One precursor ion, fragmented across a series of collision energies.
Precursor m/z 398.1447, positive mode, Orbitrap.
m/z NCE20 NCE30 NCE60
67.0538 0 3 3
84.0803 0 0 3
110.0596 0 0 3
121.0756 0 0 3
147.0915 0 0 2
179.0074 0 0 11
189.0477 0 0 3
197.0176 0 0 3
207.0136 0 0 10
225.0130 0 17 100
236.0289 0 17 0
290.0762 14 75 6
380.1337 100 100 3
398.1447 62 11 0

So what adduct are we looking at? [M+H]+. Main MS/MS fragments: 380.1337 C20H19FN5S+; 290.0762 C14H13FN3OS+; 236.0289 C10H7FN3OS+; 179.0074 C8H4FN2S+. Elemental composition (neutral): C20H20FN5OS. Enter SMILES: Cc1cccc(NCC2CCCN2C(=O)c2csc(-c3ncccc3F)n2)n1.
